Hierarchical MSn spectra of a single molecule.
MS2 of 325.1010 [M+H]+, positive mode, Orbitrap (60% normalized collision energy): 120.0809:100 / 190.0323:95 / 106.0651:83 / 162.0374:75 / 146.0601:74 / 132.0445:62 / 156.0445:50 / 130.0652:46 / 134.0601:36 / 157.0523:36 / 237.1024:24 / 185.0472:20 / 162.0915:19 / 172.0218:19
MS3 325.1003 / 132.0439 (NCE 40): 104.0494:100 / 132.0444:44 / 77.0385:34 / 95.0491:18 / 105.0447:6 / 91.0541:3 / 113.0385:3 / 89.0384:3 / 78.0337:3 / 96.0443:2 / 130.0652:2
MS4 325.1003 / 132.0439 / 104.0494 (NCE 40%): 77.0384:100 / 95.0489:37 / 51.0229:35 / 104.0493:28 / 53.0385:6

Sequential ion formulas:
C18H17N2O2S+, minus C10H11NOS gives C8H6NO+, minus CO gives C7H6N+
{"formula": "C18H16N2O2S", "smiles": "Cc1ccc(N2C(=O)CCSC23C(=O)Nc2ccccc23)cc1"}
